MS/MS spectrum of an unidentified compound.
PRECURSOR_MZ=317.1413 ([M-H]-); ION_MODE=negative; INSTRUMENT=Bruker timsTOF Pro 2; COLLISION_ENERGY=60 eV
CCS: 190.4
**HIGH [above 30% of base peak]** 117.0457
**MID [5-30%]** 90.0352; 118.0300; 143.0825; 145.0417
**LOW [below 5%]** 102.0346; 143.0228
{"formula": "C19H18N4O", "name": "4-[({3-[4-(propan-2-yl)phenyl]-1,2,4-oxadiazol-5-yl}methyl)amino]benzonitrile", "smiles": "CC(C)c1ccc(-c2noc(CNc3ccc(C#N)cc3)n2)cc1"}
